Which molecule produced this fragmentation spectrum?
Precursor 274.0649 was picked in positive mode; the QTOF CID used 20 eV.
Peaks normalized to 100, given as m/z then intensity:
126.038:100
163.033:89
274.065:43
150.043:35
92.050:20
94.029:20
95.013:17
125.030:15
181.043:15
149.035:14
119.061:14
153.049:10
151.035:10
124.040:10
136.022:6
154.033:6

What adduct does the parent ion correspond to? [M+H]+. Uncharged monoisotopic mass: 273.0572. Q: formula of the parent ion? C13H12N3O2S+. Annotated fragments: 150.043 C7H6N2O2+, 126.038 C6H8NS+, 92.050 C6H6N+. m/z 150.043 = C7H6N2O2+. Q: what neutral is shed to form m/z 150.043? C6H6NS. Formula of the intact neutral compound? C13H11N3O2S. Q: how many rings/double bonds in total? 10. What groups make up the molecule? thioether, pyridine, furan. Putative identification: 2-({[5-(furan-2-yl)-1,2,4-oxadiazol-3-yl]methyl}sulfanyl)-3-methylpyridine. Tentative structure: c1ccc(-c2nc(CSc3ncccc3C)no2)o1.
